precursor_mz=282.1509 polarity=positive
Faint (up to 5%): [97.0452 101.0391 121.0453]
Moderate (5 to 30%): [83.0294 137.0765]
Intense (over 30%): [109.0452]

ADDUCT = [M+H]+
CANDIDATE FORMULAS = C8H20FN7OS (+0.8 ppm), C15H20FNO3 (+3.2 ppm), C12H25Cl2N3 (+3.8 ppm), C15H23NO2S (-4.7 ppm), C12H24FNO3S (-8.8 ppm); 17 CHNOPSFCl formulas within 10 ppm
FORMULA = C15H20FNO3
FRAGMENTS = 137.0765 C9H10F+, 109.0452 C7H6F+
SMILES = COC(=O)CC(C)NC(=O)C(C)(C)c1ccc(F)cc1
INSTRUMENT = Bruker timsTOF Pro 2
COLLISION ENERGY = 60 eV
CCS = 162.4
